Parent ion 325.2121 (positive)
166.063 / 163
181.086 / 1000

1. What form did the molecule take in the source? [M+H]+
2. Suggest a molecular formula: C17H28N2O4
3. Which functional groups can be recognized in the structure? methoxy; secondary amine; tertiary amine; benzene ring; morpholine
4. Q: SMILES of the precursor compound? COc1ccc(CNCCCN2CCOCC2)c(OC)c1OC
5. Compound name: N-[3-(4-morpholinyl)propyl]-N-(2,3,4-trimethoxybenzyl)amine
6. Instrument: Orbitrap ID-X
7. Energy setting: NCE 30
